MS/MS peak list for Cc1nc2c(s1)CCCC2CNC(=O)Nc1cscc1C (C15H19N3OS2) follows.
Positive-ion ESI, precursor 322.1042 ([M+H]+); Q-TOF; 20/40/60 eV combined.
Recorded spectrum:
209.075	100	C10H13N2OS+
166.069	49	C9H12NS+
183.096	27	C9H15N2S+
322.105	17	C15H20N3OS2+
125.043	16	C7H9S+
91.055	12
97.011	6	C5H5S+
114.038	6	C5H8NS+
140.017	4	C6H6NOS+
154.069	3	C8H12NS+
164.053	3	C9H10NS+
81.071	3
126.041	2
150.038	2	C8H8NS+
112.022	2	C5H6NS+
CCS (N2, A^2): 174.5
